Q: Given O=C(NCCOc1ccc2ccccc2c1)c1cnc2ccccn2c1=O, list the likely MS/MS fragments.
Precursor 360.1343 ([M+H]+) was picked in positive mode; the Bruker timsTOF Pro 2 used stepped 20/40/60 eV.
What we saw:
mz | Abund
:-: | :-:
216.0779 | 100
173.0358 | 99
360.1354 | 55
78.0351 | 35
105.0458 | 33
172.0514 | 27
147.0562 | 6
160.0639 | 2
128.0628 | 2
132.0690 | 2
Ion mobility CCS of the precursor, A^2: 172.2
